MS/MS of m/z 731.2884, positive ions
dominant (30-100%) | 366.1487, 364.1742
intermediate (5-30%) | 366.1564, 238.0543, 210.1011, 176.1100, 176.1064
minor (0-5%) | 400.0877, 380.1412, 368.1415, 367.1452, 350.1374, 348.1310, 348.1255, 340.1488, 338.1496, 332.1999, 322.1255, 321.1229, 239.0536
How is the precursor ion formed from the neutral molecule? [2M+H]+
Neutral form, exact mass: 365.1409
Best-fit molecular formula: C17H23N3O4S
Determine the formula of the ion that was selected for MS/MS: C34H47N6O8S2+
Predicted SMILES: CC(=O)N1CCCc2cc(S(=O)(=O)NC3CCCCNC3=O)ccc21
Which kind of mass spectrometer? Bruker timsTOF Pro 2
Which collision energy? 40 eV
CCS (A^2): 261.4
